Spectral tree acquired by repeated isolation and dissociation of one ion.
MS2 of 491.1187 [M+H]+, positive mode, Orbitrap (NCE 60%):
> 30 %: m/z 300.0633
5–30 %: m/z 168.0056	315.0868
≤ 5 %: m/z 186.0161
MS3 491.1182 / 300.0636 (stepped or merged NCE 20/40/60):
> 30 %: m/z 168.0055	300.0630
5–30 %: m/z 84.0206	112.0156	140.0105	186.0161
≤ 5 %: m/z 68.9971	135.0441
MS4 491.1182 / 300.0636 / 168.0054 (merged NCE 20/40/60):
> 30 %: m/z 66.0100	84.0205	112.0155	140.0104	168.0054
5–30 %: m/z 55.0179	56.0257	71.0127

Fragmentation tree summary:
C23H23O12+, minus C7H11O6 gives C16H12O6+
Elemental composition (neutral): C23H22O12
NPClassifier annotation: Shikimates and Phenylpropanoids / Flavonoids
Can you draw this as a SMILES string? COc1ccc(-c2cc(=O)c3c(O)c(OC)c(OC4OC(C(=O)O)C(O)C(O)C4O)cc3o2)cc1
Name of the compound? Comanthoside B
